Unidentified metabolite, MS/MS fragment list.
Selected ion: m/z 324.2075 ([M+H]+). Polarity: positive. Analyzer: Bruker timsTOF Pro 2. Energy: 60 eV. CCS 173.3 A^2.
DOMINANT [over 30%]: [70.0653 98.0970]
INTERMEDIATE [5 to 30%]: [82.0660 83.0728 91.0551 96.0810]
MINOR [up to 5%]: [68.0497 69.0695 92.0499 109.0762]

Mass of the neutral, [M+H]+ basis: 324.2075 - 1.0073 = 323.2002 Da
Mass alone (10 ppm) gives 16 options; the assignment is C20H25N3O, error +1.4 ppm, RDBE 10.
Product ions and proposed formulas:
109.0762 C6H9N2+, loss of C14H17NO
98.0970 C6H12N+, loss of C14H14N2O
96.0810 C6H10N+, loss of C14H16N2O
91.0551 C7H7+, loss of C13H19N3O; benzyl/tropylium
83.0728 C5H9N+, loss of C15H17N2O
82.0660 C5H8N+, loss of C15H18N2O
70.0653 C4H8N+, loss of C16H18N2O
69.0695 C5H9+, loss of C15H17N3O
Record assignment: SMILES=CN1CCC(Nc2ccccc2NC(=O)Cc2ccccc2)CC1; formula=C20H25N3O
